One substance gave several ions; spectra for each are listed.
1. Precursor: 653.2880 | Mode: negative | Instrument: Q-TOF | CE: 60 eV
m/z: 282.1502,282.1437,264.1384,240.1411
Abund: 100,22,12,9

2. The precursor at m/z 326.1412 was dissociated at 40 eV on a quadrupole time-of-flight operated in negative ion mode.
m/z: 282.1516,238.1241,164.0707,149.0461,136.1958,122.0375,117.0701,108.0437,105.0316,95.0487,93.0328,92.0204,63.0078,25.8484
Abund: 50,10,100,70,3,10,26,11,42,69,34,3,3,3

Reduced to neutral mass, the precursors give 327.1476 from 653.2880 as [2M-H]-; 327.1485 from 326.1412 as [M-H]-.
{"formula": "C19H21NO4", "fragments": "from the [2M-H]- precursor, 282.1502 C18H20NO2-; 264.1384 C18H18NO-; 240.1411 C16H18NO-", "smiles": "Cc1cc(C(=O)N2CCC(C(=O)O)(c3ccccc3)CC2)c(C)o1"}
